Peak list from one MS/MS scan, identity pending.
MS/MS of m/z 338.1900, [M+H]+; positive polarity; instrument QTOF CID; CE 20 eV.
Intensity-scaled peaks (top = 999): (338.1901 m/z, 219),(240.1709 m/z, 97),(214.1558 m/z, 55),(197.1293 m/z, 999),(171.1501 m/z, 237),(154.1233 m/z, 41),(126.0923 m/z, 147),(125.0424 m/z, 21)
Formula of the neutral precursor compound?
C17H27N3O2S
Best-matching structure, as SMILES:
s1cccc1CC(C)NC(=O)N1CCC(CC(=O)N(C)C)CC1
Name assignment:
4-[(dimethylcarbamoyl)methyl]-N-[1-(thiophen-2-yl)propan-2-yl]piperidine-1-carboxamide
